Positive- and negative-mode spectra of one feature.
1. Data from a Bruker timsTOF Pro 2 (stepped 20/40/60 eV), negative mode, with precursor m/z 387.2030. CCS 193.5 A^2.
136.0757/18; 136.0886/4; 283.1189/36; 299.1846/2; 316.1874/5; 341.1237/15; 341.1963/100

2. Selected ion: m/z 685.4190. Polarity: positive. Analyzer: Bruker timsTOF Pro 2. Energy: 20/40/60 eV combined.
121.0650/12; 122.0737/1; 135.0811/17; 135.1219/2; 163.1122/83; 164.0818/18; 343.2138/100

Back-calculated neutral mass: 342.2048 from 387.2030 as [M+HCOO]-, 342.2059 from 685.4190 as [2M+H]+.
Q: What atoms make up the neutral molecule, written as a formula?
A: C19H26N4O2
Q: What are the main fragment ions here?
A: from the [M+HCOO]- precursor, 341.1963 C19H25N4O2-; 283.1189 C15H15N4O2-; 136.0886 C7H10N3-; 136.0757 C8H10NO-
Q: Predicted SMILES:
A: CCCOc1cc(C)ccc1CNC(=O)NC1CCc2[nH]ncc2C1
